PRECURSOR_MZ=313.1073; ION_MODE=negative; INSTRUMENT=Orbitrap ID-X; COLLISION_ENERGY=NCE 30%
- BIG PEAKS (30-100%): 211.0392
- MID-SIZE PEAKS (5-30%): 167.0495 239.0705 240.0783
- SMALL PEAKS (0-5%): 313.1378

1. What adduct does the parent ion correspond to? [M-H]-
2. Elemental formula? C18H18O5
3. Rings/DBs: 10
4. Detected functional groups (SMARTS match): carboxylic acid; ketone; benzene ring
5. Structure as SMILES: OC(=O)c1ccccc1C(=O)c1ccc(OCC)c(OCC)c1
